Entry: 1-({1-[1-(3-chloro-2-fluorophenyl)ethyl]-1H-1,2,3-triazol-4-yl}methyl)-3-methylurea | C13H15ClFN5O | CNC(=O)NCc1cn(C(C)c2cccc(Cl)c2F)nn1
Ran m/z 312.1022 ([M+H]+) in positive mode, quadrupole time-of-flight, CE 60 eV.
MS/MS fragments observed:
75.0233 177 C6H3+
82.0400 104 C3H4N3+
95.0297 60 C6H4F+
101.0389 999 C8H5+
102.0465 503
121.0449 311 C8H6F+
122.0523 208 C8H7F+
129.0449 67
137.0153 166 C8H6Cl+
157.0219 131 C8H7ClF+
174.0715 67
